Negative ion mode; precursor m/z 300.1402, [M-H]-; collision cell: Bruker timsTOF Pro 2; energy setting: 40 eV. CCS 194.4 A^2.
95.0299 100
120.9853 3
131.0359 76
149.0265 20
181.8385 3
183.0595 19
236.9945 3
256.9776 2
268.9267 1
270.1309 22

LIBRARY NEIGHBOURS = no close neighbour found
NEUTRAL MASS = 301.1478
CANDIDATE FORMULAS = C18H20FNO2 (-1.1 ppm), C9H22F2N5O2P (-1.5 ppm), C11H25FNO5P (+6.8 ppm); 28 CHNOPSFCl formulas within 10 ppm
FORMULA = C18H20FNO2
PRECURSOR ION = C18H19FNO2-
SMILES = N(C(=O)C(CC)CO)C(c1ccccc1)c1ccc(F)cc1
